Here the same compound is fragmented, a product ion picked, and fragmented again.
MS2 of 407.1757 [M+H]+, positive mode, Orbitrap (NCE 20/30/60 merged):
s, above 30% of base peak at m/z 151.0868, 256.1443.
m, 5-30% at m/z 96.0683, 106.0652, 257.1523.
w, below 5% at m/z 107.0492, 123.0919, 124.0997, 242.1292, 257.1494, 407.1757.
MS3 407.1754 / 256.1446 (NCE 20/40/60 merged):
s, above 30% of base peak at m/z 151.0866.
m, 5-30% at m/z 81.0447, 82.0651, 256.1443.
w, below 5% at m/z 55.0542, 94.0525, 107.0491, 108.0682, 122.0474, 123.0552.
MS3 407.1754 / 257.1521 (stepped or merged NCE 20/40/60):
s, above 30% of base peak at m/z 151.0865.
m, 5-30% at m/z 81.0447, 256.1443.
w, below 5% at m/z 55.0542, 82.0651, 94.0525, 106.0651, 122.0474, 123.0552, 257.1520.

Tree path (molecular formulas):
C19H27N4O4S+, minus C4H9NO3S gives C15H18N3O+
{"formula": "C19H26N4O4S", "smiles": "CCCc1cc(C(=O)Nc2ccc(CS(=O)(=O)N3CCOCC3)cc2)n(C)n1", "name": "1-methyl-N-{4-[(4-morpholinylsulfonyl)methyl]phenyl}-3-propyl-1H-pyrazole-5-carboxamide"}
